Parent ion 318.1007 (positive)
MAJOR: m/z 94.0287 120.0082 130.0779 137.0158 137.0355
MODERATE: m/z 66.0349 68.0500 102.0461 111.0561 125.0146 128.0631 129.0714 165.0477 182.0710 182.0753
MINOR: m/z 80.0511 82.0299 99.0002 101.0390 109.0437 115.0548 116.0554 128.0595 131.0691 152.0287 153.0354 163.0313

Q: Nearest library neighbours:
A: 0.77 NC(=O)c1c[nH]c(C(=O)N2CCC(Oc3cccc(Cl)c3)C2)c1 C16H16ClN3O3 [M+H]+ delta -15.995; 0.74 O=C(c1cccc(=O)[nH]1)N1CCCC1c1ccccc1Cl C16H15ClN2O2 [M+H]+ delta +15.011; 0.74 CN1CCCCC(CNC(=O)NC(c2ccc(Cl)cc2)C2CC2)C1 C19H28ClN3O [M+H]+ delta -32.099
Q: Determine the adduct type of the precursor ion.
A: [M+H]+
Q: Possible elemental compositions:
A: C16H16ClN3O2 (+1.0 ppm), C9H21ClFN5S2 (+7.3 ppm), C10H21Cl2N3O4 (+7.9 ppm), C11H18F3NO4S (+8.1 ppm), C11H13F6N3O (-9.0 ppm); 55 CHNOPSFCl formulas within 10 ppm
Q: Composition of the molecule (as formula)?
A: C16H16ClN3O2
Q: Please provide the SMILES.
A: NC(=O)c1c[nH]c(C(=O)NCC2(c3cccc(Cl)c3)CC2)c1
Q: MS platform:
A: Bruker timsTOF Pro 2
Q: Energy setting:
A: 40 eV
Q: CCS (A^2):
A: 173.6
